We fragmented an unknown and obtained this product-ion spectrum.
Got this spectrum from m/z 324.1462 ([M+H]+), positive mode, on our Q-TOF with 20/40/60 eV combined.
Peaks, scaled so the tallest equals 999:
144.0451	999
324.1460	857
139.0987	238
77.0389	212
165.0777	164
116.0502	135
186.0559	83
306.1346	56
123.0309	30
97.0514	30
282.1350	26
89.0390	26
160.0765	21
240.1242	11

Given [M+H]+, one obtains M = 324.1462 - 1.0073 = 323.1389 Da.
Taking C17H17N5O2 from the 35 candidates at 10 ppm (+2.2 ppm error, RDBE 12).
So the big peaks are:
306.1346 C17H16N5O+, loss of water (H2O)
186.0559 C11H8NO2+, loss of C6H10N4
165.0777 C7H9N4O+, loss of C10H9NO
144.0451 C9H6NO+, loss of C8H12N4O
139.0987 C6H11N4+, loss of C11H7NO2
116.0502 C8H6N+, loss of C9H12N4O2
77.0389 C6H5+, loss of C11H13N5O2; phenyl
Matched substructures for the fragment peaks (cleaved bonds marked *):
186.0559 *C(=O)c1c(-c2ccccc2)noc1C
165.0777 *C(=O)Nc1nnc2n1CCCC2
144.0451 *c1onc(-c2ccccc2)c1*
139.0987 *Nc1nnc2n1CCCC2
Pretty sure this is 5-methyl-3-phenyl-N-{5H,6H,7H,8H-[1,2,4]triazolo[4,3-a]pyridin-3-yl}-1,2-oxazole-4-carboxamide, C17H17N5O2, SMILES Cc1onc(-c2ccccc2)c1C(=O)Nc1nnc2n1CCCC2.
